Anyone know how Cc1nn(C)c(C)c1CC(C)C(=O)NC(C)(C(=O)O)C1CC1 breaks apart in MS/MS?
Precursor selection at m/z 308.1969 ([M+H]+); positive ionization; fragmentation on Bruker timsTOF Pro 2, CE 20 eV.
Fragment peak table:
mass:123.092; RelativeIntensity:692 | mass:179.119; RelativeIntensity:91 | mass:196.145; RelativeIntensity:104 | mass:197.130; RelativeIntensity:184 | mass:262.192; RelativeIntensity:26 | mass:308.198; RelativeIntensity:1000.
